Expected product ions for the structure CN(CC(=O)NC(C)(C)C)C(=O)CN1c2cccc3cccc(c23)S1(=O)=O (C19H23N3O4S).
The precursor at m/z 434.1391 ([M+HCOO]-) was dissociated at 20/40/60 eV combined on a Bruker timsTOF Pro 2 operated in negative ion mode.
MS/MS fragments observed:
strong (>30%): 388.136 [C19H22N3O4S-] 324.172 [C19H22N3O2-] 152.050 [C11H6N-] 142.066
medium (5-30%): 325.170 197.113 142.071
weak (<5%): 221.083 197.107 [C13H13N2-] 182.099 156.083 [C11H10N-] 154.067 [C11H8N-] 143.063
CCS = 204.3
